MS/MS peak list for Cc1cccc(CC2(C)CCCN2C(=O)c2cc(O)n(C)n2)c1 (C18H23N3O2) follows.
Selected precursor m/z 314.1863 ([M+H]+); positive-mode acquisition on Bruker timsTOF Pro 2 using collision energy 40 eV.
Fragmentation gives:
ProductMz	Abundance	ion
105.070	27	C8H9+
119.086	4	C9H11+
125.035	100	C5H5N2O2+
131.086	7	C10H11+
CCS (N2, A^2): 173.4
